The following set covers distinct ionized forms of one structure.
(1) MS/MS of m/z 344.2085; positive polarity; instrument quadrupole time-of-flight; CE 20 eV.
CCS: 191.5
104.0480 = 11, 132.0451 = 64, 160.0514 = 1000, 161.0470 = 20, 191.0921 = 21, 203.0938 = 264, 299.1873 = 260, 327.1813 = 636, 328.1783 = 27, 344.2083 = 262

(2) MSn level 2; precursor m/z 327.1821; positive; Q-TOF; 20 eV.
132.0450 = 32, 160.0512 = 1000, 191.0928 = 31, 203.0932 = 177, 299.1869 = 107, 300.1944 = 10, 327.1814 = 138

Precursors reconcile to 343.2012 from 344.2085 as [M+H]+, 343.2014 from 327.1821 as [M+H-NH3]+.
Formula	C18H25N5O2
Fragments	from the [M+H]+ precursor, 327.1813 C18H23N4O2+, 299.1873 C17H23N4O+, 203.0938 C10H11N4O+, 160.0514 C8H6N3O+
Smiles	Cn1nnc2cc(C(=O)N(CCC3CCCCC3)CC(N)=O)ccc21
